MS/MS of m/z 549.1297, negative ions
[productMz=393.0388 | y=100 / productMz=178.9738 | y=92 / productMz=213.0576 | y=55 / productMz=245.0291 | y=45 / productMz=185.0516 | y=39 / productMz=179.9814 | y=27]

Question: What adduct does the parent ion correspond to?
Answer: [M-H]-
Question: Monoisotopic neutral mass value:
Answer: 550.1369
Question: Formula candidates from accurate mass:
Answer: C25H23FN8O2S2 (+0.1 ppm), C19H34Cl2F5N2O2PS (-1.1 ppm), C15H33Cl2N10O2PS2 (+4.7 ppm); 360 CHNOPSFCl formulas within 5 ppm
Question: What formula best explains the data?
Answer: C25H23FN8O2S2
Question: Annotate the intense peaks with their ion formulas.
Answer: 178.9738 C7H3N2S2-
Question: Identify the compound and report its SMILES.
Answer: O=C(NCCN1CCOCC1)Nc1nc2ccc(Sc3nnc4ccc(-c5ccc(F)cc5)nn34)cc2s1
Question: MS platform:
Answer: Orbitrap ID-X
Question: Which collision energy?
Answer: NCE 60
